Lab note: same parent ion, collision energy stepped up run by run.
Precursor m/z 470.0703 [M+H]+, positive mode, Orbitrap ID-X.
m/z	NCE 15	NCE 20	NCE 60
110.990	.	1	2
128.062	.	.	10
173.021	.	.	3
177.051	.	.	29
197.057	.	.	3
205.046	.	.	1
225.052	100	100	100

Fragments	225.052 C12H8F3O+; 177.051 C11H7F2+
Formula	C21H18F3NO4S2
Smiles	c1(CN(C(=O)c2cccs2)C2CCS(=O)(=O)C2)ccc(-c2cccc(C(F)(F)F)c2)o1
